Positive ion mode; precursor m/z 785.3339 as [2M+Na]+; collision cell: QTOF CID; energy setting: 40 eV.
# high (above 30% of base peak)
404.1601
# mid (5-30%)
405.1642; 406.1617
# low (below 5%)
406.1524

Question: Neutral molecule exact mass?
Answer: 381.1722
Question: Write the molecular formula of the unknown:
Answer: C18H27N3O4S
Question: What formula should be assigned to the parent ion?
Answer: C36H54N6NaO8S2+
